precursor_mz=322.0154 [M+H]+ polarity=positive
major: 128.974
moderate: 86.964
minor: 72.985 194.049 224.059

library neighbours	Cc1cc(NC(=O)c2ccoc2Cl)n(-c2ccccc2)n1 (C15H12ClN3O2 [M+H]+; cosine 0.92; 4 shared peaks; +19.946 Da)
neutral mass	321.0072
formula	C14H9Cl2N3O2
fragments	128.974 C5H2ClO2+, 72.985 C3H2Cl+
smiles	O=C(Nc1ccnn1-c1ccc(Cl)cc1)c1ccoc1Cl
instrument	Bruker timsTOF Pro 2
collision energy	40 eV
ccs	166.0
